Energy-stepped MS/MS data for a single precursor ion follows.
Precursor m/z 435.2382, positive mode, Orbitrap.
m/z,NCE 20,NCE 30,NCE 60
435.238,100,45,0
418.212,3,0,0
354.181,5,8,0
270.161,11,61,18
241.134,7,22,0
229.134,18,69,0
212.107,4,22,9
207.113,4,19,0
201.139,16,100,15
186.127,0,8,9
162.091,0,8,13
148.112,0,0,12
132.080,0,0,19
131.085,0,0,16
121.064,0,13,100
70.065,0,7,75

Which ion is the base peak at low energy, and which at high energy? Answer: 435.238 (C25H31N4O3+) and 121.064 (C8H9O+), respectively.
ADDUCT	[M+H]+
FRAGMENTS	270.161 C16H20N3O+; 241.134 C15H17N2O+; 229.134 C14H17N2O+; 212.107 C14H14NO+; 207.113 C11H15N2O2+; 201.139 C13H17N2+; 162.091 C10H12NO+; 132.080 C9H10N+
FORMULA	C25H30N4O3
CLASS	Carboxylic acids and derivatives
SMILES	COc1cccc(CNC(=O)CN2CCC3(CC2)N=C(c2ccc(C)c(C)c2)C(=O)N3)c1
